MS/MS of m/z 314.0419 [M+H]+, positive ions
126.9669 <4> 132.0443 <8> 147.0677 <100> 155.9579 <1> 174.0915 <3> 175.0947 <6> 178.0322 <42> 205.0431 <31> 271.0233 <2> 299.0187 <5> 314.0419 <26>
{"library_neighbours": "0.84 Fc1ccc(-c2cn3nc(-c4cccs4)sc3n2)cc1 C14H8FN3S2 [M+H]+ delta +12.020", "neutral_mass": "313.0344", "formula": "C15H11N3OS2", "fragments": "299.0187 C14H9N3OS2+", "neutral_losses": "CH3 (a methyl radical) to 299.0187", "rdbe": "12", "groups": "methoxy, benzene ring, thiophene, imidazole", "smiles": "c1ccc(-c2nn3cc(-c4cccc(OC)c4)nc3s2)s1", "instrument": "Orbitrap ID-X", "collision_energy": "NCE 45%"}
